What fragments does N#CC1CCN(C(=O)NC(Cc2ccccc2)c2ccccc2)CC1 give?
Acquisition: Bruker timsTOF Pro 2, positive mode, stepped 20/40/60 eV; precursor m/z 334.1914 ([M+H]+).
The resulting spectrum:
above 30% of base peak | 181.1019 [C14H13+] 166.0782 103.0547 [C8H7+] 165.0705
5-30% | 334.1922 [C21H24N3O+] 137.0716 [C7H9N2O+] 154.0982 [C7H12N3O+] 179.0858 [C14H11+]
